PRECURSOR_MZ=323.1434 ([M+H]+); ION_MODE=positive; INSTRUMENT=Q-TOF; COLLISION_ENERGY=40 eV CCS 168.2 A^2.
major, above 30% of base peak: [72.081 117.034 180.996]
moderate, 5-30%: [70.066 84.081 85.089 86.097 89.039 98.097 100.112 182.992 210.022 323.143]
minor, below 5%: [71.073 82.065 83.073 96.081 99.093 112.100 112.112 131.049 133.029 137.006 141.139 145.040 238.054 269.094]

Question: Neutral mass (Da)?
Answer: 322.1351
Question: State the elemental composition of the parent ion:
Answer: C16H23N2O3S+
Question: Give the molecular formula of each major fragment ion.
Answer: 180.996 C8H5O3S+, 117.034 C8H5O+, 100.112 C6H14N+, 98.097 C6H12N+, 72.081 C4H10N+
Question: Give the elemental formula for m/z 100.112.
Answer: C6H14N+
Question: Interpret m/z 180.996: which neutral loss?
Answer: C8H18N2
Question: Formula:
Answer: C16H22N2O3S
Question: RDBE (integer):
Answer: 7
Question: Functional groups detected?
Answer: tertiary amine, sulfonamide, benzene ring, furan
Question: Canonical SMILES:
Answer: CCC1CN(C)CCCN1S(=O)(=O)c1cccc2ccoc12
